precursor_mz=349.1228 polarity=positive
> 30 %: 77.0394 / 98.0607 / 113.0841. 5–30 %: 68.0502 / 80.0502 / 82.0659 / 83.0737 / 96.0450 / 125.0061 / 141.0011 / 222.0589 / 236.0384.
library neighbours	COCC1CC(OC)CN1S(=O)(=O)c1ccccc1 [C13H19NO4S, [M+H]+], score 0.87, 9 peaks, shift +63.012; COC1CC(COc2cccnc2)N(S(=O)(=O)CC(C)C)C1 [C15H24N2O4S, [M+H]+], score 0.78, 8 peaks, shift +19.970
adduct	[M+H]+
neutral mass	348.1144
formula	C17H20N2O4S
smiles	COC1CC(COc2cccnc2)N(S(=O)(=O)c2ccccc2)C1
instrument	Bruker timsTOF Pro 2
collision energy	40 eV
ccs	173.6
